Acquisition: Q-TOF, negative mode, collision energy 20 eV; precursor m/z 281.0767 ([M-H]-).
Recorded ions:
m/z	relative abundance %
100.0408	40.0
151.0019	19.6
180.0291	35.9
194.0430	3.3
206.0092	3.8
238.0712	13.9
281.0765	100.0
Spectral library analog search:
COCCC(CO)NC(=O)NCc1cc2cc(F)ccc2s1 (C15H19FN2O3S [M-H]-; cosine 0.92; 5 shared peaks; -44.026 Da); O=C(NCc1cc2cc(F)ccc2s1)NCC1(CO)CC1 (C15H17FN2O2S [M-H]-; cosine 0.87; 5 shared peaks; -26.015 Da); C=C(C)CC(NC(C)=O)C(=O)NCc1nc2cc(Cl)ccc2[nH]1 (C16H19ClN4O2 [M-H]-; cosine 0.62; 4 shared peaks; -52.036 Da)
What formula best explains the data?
C13H15FN2O2S
Ion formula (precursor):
C13H14FN2O2S-
Functional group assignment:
alcohol, urea, benzene ring, thiophene, aryl fluoride
Assigned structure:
CC(O)CNC(=O)NCc1cc2cc(F)ccc2s1
